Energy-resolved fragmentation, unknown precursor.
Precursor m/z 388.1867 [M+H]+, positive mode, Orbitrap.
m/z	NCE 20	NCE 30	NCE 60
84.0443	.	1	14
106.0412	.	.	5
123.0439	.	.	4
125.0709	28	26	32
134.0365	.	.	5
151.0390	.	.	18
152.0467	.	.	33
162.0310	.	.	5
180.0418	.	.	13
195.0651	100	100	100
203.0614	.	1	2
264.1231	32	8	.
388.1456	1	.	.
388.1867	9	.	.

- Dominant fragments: 264.1231 C14H18NO4+, 195.0651 C10H11O4+, 180.0418 C9H8O4+, 152.0467 C8H8O3+, 151.0390 C8H7O3+, 125.0709 C6H9N2O+, 84.0443 C4H6NO+
- Which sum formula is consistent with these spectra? C20H25N3O5
- Structural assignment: COc1ccc(C(=O)N2CCC(Oc3cc(C)nc(C)n3)C2)c(OC)c1OC
- Substance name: 2,4-dimethyl-6-{[1-(2,3,4-trimethoxybenzoyl)pyrrolidin-3-yl]oxy}pyrimidine
